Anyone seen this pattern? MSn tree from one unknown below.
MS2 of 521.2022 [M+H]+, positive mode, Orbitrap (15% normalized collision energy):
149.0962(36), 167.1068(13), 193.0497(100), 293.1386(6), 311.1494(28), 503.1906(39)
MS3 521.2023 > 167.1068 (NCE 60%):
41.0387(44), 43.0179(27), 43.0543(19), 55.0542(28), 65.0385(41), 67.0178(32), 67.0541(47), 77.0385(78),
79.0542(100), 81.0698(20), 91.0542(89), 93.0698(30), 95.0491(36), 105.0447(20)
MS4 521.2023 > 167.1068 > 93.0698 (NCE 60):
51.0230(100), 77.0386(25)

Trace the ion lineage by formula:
C26H33O11+ -(C16H18O9)-> C10H15O2+ -(C3H6O2)-> C7H9+
FORMULA	C26H32O11
NAME	cypellocarpin C
SMILES	Cc1cc(=O)c2c(O)cc(OC3OC(COC(=O)C4=CCC(C(C)(C)O)CC4)C(O)C(O)C3O)cc2o1
MAIN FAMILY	Myrtaceae
